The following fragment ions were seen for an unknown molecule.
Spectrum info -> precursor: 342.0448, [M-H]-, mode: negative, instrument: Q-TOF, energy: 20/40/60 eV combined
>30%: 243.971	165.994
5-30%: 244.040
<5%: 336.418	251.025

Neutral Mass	343.0532
Fragments	243.971 C7H7BrN3O2-
Formula	C13H18BrN3O3
Groups	ester, alcohol, pyrimidine, aryl bromide
Smiles	CCOC(=O)c1ncc(Br)c(NC2CC(O)C2(C)C)n1
Name	ethyl 5-bromo-4-[(3-hydroxy-2,2-dimethylcyclobutyl)amino]pyrimidine-2-carboxylate
